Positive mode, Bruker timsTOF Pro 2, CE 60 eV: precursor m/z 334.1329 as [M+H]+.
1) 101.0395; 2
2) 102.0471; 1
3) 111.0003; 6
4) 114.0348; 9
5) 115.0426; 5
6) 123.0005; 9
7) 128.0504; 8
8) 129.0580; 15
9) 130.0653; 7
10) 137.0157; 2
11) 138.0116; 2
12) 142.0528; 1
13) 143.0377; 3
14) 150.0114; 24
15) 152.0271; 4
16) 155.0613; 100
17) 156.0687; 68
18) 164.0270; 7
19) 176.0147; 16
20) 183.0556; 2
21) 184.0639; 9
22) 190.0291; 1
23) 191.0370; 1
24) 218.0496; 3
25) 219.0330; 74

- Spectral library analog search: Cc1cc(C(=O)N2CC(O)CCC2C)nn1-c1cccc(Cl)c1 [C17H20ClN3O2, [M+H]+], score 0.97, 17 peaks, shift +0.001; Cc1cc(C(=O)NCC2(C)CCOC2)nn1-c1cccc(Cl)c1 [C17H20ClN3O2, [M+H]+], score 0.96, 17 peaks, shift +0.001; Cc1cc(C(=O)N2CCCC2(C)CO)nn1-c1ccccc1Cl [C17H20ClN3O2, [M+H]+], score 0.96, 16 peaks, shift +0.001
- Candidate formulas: C17H20ClN3O2 (+3.7 ppm), C12H26ClFNO4P (-4.7 ppm), C10H14F3N9O (-5.2 ppm), C14H24Cl2F3N (+5.5 ppm), C13H24N3O3PS (-5.9 ppm); 56 CHNOPSFCl formulas within 10 ppm
- Molecular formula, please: C17H20ClN3O2
- Determine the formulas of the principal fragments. 219.0330 C11H8ClN2O+, 156.0687 C10H8N2+, 111.0003 C6H4Cl+
- In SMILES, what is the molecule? Cc1cc(C(=O)NC(COC)C2CC2)nn1-c1ccc(Cl)cc1
